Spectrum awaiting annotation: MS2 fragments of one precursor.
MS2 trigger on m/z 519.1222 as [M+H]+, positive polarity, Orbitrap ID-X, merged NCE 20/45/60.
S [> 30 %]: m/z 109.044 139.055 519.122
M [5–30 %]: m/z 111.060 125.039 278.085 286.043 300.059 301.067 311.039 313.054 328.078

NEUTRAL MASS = 518.1157
FORMULA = C27H20ClFN4O4
RDBE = 19
GROUPS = carboxylic acid, methoxy, aniline nitrogen, benzene ring, pyrimidine, aryl fluoride, aryl chloride
SMILES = COc1cc(Nc2ncc3c(n2)-c2ccc(Cl)cc2C(c2c(F)cccc2OC)=NC3)ccc1C(=O)O
NAME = Alisertib
